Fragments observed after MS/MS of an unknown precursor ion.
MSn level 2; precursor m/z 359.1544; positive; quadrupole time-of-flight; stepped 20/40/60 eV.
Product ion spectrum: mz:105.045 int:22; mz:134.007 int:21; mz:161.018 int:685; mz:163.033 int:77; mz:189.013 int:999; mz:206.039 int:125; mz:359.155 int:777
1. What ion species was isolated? [M+H]+
2. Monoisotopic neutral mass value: 358.1463
3. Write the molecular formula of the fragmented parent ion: C18H23N4O2S+
4. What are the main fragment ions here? 206.039 C9H8N3OS+; 189.013 C9H5N2OS+; 163.033 C8H7N2S+; 161.018 C8H5N2S+
5. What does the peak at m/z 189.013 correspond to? C9H5N2OS+
6. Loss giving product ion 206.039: C9H15NO
7. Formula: C18H22N4O2S
8. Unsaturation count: 10
9. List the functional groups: amide; lactam; pyridine; thiazole
10. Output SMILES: CC(C)(C)C1NC(=O)CCC1NC(=O)c1cnc(-c2ccccn2)s1
